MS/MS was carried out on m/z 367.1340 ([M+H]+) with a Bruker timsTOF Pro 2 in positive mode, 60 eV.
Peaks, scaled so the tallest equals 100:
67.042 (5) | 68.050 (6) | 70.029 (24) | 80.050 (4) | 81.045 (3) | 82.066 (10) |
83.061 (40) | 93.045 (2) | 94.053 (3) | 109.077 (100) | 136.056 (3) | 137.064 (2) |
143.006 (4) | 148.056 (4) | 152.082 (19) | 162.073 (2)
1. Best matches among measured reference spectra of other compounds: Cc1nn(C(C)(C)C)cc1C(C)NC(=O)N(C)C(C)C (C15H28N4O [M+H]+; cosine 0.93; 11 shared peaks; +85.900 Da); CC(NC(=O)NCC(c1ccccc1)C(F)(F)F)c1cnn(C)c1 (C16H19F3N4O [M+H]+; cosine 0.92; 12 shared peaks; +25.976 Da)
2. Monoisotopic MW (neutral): 366.1259
3. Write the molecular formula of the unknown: C17H20ClFN4O2
4. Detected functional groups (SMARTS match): urea; benzene ring; morpholine; pyrazole; aryl fluoride; aryl chloride
5. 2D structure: CC(NC(=O)N1CCOC(c2ccc(F)cc2Cl)C1)c1cnn(C)c1
